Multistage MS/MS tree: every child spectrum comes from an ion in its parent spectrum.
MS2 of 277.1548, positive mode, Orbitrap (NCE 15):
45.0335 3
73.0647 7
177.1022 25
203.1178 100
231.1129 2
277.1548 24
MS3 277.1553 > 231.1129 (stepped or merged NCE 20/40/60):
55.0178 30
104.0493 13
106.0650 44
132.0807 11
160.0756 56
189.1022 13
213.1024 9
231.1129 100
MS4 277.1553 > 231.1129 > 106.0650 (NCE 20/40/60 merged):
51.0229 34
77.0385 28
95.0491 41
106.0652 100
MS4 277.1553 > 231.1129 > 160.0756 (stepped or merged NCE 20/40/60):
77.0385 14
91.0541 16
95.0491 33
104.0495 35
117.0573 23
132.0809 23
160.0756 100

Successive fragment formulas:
C15H21N2O3+ -(C2H6O)-> C13H15N2O2+ -(C6H7NO2)-> C7H8N+
C15H21N2O3+ -(C2H6O)-> C13H15N2O2+ -(C3H5NO)-> C10H10NO+
adduct	[M+H]+
formula	C15H20N2O3
smiles	c1(N2CCC(NC(=O)C(C)OCC)C2=O)ccccc1
